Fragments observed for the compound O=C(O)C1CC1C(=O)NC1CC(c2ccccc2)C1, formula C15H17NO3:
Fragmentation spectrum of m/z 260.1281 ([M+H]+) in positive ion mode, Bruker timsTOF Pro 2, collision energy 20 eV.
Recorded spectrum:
91.054 4
112.040 11
129.070 6
131.086 100
260.129 21
CCS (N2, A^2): 238.2
